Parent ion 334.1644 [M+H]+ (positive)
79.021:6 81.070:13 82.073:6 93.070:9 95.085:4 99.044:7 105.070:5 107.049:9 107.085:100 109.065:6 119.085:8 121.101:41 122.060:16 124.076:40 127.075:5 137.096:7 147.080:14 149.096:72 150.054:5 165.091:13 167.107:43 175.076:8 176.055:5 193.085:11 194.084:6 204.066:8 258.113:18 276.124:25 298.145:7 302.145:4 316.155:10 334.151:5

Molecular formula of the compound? C18H23NO5
Which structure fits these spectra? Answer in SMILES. COc1ccc(NC(=O)C2CC(=O)OC23CCOC(C)(C)C3)cc1
Putative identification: N-(4-methoxyphenyl)-7,7-dimethyl-2-oxo-1,8-dioxaspiro[4.5]decane-4-carboxamide
MS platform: Orbitrap ID-X
Which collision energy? NCE 30%
